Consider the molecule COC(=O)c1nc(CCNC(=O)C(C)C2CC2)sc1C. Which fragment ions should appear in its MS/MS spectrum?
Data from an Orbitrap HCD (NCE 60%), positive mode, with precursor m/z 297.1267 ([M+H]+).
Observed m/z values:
44.9792 0.04
61.0104 0.09
69.0696 0.05 C5H9+
70.9947 0.26
79.0209 0.08
95.0852 0.02
98.0057 0.02 C4H4NS+
98.9896 0.24
124.0215 0.02 C6H6NS+
152.0276 0.04
158.0269 0.07 C6H8NO2S+
170.0271 1.00 C7H8NO2S+
187.0538 0.03 C7H11N2O2S+
213.0332 0.10 C8H9N2O3S+
